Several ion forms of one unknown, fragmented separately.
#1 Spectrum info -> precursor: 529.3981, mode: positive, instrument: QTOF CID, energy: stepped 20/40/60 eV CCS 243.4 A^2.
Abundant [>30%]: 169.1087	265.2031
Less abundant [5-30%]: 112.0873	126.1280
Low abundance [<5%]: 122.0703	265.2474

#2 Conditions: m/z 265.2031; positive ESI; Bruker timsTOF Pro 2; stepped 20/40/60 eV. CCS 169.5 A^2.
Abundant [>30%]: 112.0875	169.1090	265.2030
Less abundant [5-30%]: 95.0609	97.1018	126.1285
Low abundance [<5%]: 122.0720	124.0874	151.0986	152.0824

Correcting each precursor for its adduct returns 264.1954 from 529.3981 as [2M+H]+, 264.1958 from 265.2031 as [M+H]+.
{"formula": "C14H24N4O", "fragments": "from the [2M+H]+ precursor, 265.2031 C14H25N4O+, 169.1087 C7H13N4O+, 126.1280 C8H16N+, 122.0703 C6H8N3+, 112.0873 C5H10N3+", "smiles": "Cc1n[nH]c(C)c1NC(=O)CNC1CCCC1(C)C"}
